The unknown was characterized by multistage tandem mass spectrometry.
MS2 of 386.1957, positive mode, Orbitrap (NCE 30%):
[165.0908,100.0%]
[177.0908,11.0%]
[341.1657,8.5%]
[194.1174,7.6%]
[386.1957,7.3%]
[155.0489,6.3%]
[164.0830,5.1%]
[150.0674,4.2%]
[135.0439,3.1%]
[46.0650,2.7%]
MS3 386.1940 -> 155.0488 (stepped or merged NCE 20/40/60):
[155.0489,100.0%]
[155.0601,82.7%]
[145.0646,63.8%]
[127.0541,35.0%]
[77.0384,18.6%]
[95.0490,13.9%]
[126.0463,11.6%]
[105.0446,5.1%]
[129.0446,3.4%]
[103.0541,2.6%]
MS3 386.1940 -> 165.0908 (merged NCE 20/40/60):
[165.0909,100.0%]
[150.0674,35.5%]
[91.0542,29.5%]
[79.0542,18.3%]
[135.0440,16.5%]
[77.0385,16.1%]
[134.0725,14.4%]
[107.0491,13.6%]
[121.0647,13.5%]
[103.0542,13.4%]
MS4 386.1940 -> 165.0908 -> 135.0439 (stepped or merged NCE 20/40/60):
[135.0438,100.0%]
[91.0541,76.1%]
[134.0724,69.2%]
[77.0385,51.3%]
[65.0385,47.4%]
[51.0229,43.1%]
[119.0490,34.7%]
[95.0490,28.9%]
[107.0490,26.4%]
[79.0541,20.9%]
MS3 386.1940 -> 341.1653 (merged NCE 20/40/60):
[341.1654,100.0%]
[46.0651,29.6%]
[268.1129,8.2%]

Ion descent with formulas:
C22H28NO5+ -(C11H21NO4)-> C11H7O+
C22H28NO5+ -(C12H15NO3)-> C10H13O2+ -(C2H6)-> C8H7O2+
Adduct	[M+H]+
Formula	C22H27NO5
Smiles	COc1ccc(CCNC(=O)COc2cccc3c2OC(C)(C)C3)cc1OC
